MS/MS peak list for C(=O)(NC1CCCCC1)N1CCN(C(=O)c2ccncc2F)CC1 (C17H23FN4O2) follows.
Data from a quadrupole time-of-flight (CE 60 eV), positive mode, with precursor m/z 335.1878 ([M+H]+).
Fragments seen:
ion at 69.014, 3.7; ion at 76.020, 6.4; ion at 85.077, 2.6 [C4H9N2+]; ion at 96.025, 64.7 [C5H3FN+]; ion at 98.041, 43.9 [C5H5FN+]; ion at 113.071, 4.4 [C5H9N2O+]; ion at 119.061, 3.1 [C7H7N2+]; ion at 124.020, 100.0 [C6H3FNO+]
ion at 167.062, 6.6 [C8H8FN2O+]; ion at 193.077, 2.0 [C10H10FN2O+]
